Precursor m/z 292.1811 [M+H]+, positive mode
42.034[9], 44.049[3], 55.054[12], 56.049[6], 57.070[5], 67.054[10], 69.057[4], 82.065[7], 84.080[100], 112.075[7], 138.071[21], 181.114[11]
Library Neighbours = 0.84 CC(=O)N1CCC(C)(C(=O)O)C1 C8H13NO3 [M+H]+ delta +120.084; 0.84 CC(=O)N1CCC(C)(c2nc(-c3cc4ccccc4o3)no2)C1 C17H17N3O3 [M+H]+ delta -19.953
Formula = C16H22FN3O
Smiles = CC1(C(=O)N2CCN(c3ccccc3F)CC2)CCNC1
Instrument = Orbitrap ID-X
Collision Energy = NCE 60%
